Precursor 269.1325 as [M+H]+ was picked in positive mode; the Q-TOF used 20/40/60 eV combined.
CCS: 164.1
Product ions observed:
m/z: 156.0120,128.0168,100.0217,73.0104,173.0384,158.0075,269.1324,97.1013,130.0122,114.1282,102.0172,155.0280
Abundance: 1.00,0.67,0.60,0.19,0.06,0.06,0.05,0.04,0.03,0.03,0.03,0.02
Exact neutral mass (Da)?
268.1245
Precursor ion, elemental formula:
C13H21N2O2S+
Fragment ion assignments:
173.0384 C6H9N2O2S+; 156.0120 C6H6NO2S+; 128.0168 C5H6NOS+; 100.0217 C4H6NS+; 97.1013 C7H13+
What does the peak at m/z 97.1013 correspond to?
C7H13+
Which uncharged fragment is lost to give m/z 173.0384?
C7H12
From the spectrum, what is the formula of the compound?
C13H20N2O2S
Compute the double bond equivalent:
5
What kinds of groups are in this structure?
amide, thiazole
Proposed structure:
C1CCCCC(NC(=O)Cn2c(C)csc2=O)C1
Best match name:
N-cycloheptyl-2-(4-methyl-2-oxo-2,3-dihydro-1,3-thiazol-3-yl)acetamide
